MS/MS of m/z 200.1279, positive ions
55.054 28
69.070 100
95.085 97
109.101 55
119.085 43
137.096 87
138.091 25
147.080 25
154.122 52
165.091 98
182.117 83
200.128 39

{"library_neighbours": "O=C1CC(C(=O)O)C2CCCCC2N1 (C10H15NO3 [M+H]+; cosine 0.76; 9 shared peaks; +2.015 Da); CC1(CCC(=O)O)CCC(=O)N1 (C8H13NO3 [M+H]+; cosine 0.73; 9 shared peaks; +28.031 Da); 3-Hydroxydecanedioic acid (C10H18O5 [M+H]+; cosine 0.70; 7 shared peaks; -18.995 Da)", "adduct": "[M+H]+", "neutral_mass": "199.1208", "candidate_formulas": "C10H17NO3 (-1.1 ppm)", "formula": "C10H17NO3", "fragments": "182.117 C10H16NO2+; 165.091 C10H13O2+; 137.096 C9H13O+; 95.085 C7H11+; 69.070 C5H9+", "rdbe": "3", "smiles": "CC(C)CC1CC(C(=O)O)CC(=O)N1", "instrument": "Orbitrap ID-X", "collision_energy": "NCE 30"}
